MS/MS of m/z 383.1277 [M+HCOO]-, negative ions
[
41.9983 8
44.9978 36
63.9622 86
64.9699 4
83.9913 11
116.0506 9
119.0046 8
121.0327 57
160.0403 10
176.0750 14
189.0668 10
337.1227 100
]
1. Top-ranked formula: C16H22N2O4S
2. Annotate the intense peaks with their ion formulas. 337.1227 C16H21N2O4S-, 189.0668 C10H9N2O2-, 176.0750 C7H14NO2S-, 160.0403 C9H6NO2-, 121.0327 C4H9O2S-, 116.0506 C8H6N-, 83.9913 C3H2NS-, 63.9622 O2S-
3. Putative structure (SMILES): CC(C)CS(=O)(=O)C1CN(C(=O)CNC(=O)c2ccccc2)C1
4. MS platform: Orbitrap ID-X, MSn scans merged into one pseudo-MS2
5. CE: NCE 15/20/40/60 merged
